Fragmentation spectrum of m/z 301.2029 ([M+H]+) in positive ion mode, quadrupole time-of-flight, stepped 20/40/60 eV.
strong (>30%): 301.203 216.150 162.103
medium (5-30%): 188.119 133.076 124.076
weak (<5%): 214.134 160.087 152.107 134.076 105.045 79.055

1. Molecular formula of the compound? C17H24N4O
2. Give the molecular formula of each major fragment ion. 216.150 C13H18N3+; 188.119 C11H14N3+; 162.103 C9H12N3+; 133.076 C8H9N2+; 124.076 C7H10NO+
3. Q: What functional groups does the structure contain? lactam; piperidine; pyrimidine
4. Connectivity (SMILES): O=C1CCCN1C1CCN(c2ncc3c(n2)CCCC3)CC1
